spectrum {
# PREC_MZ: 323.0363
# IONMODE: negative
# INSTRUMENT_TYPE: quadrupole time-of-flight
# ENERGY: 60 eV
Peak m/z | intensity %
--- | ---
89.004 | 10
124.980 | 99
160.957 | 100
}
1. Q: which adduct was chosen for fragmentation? [M-H]-
2. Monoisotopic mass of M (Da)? 324.0432
3. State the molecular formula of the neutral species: C15H14Cl2N2O2
4. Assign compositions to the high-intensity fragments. 160.957 C6H3Cl2O-, 124.980 C6H2ClO-, 89.004 C6HO-
5. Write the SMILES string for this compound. O=C(c1cc[nH]c1)N1CCC(Oc2ccc(Cl)c(Cl)c2)C1
